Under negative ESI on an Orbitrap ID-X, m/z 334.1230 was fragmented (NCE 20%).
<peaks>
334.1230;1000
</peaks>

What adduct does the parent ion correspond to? [M-H]-. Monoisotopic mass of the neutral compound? 335.1304. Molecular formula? C16H21N3O3S.
